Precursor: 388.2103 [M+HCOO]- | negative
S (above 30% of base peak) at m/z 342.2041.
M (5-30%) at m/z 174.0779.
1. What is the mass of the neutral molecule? 343.2121
2. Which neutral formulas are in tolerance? C17H25N7O (+0.1 ppm), C22H27F2N (+2.7 ppm), C16H29N3O5 (+4.0 ppm), C15H30N5O2P (-4.7 ppm); 11 CHNOPSFCl formulas within 5 ppm
3. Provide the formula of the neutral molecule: C17H25N7O
4. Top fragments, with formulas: 342.2041 C17H24N7O-; 174.0779 C8H8N5-
5. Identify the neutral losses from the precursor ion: CH2O2 (formic acid from the adduct) to 342.2041
6. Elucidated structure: Cc1nnnn1-c1cccc(NC(=O)NCCN2CCC(C)CC2)c1
7. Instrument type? Orbitrap ID-X
8. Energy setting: NCE 15%
